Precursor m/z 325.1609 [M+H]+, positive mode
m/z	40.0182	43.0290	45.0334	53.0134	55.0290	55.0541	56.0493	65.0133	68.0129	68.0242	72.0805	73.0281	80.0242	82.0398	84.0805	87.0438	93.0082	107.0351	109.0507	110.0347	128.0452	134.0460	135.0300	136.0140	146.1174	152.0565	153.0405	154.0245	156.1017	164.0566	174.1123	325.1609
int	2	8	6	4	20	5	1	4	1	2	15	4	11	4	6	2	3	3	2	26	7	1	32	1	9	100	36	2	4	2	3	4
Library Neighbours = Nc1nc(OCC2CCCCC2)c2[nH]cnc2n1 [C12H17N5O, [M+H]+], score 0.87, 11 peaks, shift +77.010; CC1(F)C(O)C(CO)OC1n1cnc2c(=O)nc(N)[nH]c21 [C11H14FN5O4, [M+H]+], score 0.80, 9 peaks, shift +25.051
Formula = C13H20N6O4
Fragments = 152.0565 C5H6N5O+; 146.1174 C7H16NO2+; 135.0300 C5H3N4O+; 84.0805 C5H10N+; 73.0281 C3H5O2+; 72.0805 C4H10N+; 55.0541 C4H7+; 45.0334 C2H5O+
Smiles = c1nc2c(=O)nc(N)[nH]c2n1COCCOC(=O)C(N)C(C)C
Name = Valacyclovir
Instrument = Orbitrap ID-X, MSn scans merged into one pseudo-MS2
Collision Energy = merged NCE 20/30/40/60
